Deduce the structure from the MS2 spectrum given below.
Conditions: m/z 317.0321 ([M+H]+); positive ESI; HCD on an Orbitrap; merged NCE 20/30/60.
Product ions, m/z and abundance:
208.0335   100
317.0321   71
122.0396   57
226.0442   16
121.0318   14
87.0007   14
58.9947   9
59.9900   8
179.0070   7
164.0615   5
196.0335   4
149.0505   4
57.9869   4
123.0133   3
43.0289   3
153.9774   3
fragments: 208.0335 C9H7FN3S+, 179.0070 C8H4FN2S+, 164.0615 C8H7FN3+
formula: C14H9FN4S2
rdbe: 12
groups: thioether, benzene ring, thiophene, aryl fluoride
smiles: Fc1ccc(-c2nnc3n2N=C(c2cccs2)CS3)cc1
